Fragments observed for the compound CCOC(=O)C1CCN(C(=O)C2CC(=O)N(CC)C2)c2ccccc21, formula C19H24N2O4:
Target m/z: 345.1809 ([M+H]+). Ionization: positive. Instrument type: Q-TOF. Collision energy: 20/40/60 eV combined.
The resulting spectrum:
<moz>84.0450 112.0761 117.0583 130.0660 132.0811 158.0606 186.0922 204.1023 206.1180 214.0861 260.1287 271.1455 288.1236 345.1814</moz>
<rel_int>27 31 4 8 64 2 7 2 41 6 4 4 100 92</rel_int>
